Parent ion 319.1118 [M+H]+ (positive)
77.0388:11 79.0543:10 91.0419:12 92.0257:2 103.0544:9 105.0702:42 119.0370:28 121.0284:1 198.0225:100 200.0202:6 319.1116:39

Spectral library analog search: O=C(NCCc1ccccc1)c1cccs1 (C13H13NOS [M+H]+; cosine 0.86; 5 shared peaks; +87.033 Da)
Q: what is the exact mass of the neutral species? 318.1038
Possible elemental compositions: C11H21F3N2OS2 (-0.7 ppm), C16H18N2O3S (+2.2 ppm), C8H14F4N6O3 (-5.7 ppm), C11H18F4N2O2S (+6.3 ppm); 66 CHNOPSFCl formulas within 10 ppm
Formula: C16H18N2O3S
Q: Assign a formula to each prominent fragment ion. 198.0225 C8H8NO3S+; 119.0370 C7H5NO+; 105.0702 C8H9+
Diagnostic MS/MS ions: 77.0388 = phenyl
Index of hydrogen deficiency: 9
Anyone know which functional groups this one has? amide; aniline nitrogen; sulfonamide; benzene ring
Structure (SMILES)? CS(=O)(=O)Nc1ccc(C(=O)NCCc2ccccc2)cc1
So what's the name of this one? 4-methanesulfonamido-N-(2-phenylethyl)benzamide
Which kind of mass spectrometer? Bruker timsTOF Pro 2
Collision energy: stepped 20/40/60 eV
CCS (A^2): 178.7
